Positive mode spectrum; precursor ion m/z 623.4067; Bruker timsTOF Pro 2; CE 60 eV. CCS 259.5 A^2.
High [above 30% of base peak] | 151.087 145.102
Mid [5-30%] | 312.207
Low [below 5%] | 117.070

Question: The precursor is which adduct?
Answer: [2M+H]+
Question: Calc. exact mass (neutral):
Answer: 311.1998
Question: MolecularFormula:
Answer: C19H25N3O
Question: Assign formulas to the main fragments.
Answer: 312.207 C19H26N3O+, 151.087 C8H11N2O+, 145.102 C11H13+, 117.070 C9H9+
Question: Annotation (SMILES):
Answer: CC(C)c1cc(C(=O)NCC2CCCc3ccccc32)nn1C
